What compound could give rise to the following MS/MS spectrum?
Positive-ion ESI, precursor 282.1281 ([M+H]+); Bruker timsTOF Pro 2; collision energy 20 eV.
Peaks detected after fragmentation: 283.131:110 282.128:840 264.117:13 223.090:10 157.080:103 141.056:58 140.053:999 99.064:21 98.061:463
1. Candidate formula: C13H19N3O2S
2. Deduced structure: CCc1cnc(CCNC(=O)C2CCC(=O)N2C)s1
